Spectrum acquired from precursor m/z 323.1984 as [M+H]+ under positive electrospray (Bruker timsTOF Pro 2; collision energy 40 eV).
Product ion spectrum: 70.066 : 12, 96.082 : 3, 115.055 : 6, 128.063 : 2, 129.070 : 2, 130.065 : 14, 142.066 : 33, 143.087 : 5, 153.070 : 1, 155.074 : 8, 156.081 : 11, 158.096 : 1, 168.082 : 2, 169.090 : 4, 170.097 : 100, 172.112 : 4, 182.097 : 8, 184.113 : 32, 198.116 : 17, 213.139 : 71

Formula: C18H22N6
Smiles: c1ccc2c(C3CCN(Cc4nnnn4C4CC4)CC3)c[nH]c2c1
